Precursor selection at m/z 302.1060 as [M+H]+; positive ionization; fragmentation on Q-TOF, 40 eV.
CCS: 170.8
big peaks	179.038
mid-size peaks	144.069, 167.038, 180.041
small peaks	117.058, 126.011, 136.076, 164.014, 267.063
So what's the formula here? C16H16ClN3O. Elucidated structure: Cn1c(CNc2cccc(CO)c2)nc2cc(Cl)ccc21. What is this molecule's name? (3-{[(5-chloro-1-methyl-1H-1,3-benzodiazol-2-yl)methyl]amino}phenyl)methanol.
